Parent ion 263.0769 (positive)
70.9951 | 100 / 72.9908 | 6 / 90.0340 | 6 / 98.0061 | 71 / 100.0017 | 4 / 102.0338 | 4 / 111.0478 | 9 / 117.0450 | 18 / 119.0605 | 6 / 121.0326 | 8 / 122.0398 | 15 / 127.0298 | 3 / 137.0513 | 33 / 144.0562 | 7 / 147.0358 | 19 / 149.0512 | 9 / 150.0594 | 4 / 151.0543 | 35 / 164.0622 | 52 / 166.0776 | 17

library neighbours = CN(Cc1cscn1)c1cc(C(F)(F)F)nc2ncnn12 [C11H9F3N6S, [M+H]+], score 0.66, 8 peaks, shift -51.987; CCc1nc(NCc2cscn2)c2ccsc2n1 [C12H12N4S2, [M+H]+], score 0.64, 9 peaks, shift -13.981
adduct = [M+H]+
neutral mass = 262.0688
formula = C12H11FN4S
fragments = 166.0776 C8H9FN3+, 164.0622 C8H7FN3+, 149.0512 C8H6FN2+, 147.0358 C8H4FN2+, 144.0562 C8H6N3+, 137.0513 C7H6FN2+, 117.0450 C7H5N2+, 98.0061 C4H4NS+
smiles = Cn1c(NCc2cscn2)nc2c(F)cccc21
instrument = Bruker timsTOF Pro 2
collision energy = 60 eV
ccs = 152.9
